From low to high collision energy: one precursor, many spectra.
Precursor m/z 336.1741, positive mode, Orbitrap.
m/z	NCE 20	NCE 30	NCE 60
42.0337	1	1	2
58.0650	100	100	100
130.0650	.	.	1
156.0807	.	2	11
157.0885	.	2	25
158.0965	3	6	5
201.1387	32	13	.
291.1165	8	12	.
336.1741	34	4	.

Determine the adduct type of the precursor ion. [M+H]+. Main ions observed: 291.1165 C15H19N2O2S+, 201.1387 C13H17N2+, 157.0885 C11H11N+, 156.0807 C11H10N+, 58.0650 C3H8N+. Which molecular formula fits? C17H25N3O2S. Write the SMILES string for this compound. CN(C)CCc1c[nH]c2ccc(CS(=O)(=O)N3CCCC3)cc12. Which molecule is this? Almotriptan.
